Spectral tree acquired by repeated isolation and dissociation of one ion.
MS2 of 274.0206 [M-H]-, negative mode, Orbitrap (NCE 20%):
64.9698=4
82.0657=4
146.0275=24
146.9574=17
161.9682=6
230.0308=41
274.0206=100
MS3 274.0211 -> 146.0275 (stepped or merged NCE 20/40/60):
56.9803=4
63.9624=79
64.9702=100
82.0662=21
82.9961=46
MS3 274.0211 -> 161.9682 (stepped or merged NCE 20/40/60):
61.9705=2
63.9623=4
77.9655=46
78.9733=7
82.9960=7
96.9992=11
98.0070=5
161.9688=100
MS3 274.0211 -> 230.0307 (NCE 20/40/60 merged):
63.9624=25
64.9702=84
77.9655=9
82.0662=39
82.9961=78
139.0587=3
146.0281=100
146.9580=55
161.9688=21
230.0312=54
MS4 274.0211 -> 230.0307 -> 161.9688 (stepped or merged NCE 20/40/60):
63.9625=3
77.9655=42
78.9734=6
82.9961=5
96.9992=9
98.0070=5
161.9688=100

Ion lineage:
C10H12NO4S2- -(C5H4O2S)-> C5H8NO2S-
C10H12NO4S2- -(C6H8O2)-> C4H4NO2S2-
C10H12NO4S2- -(CO2)-> C9H12NO2S2- -(C5H8)-> C4H4NO2S2-
formula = C10H13NO4S2
smiles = c1(S(=O)(=O)N2CCC(C(=O)O)CC2)ccsc1
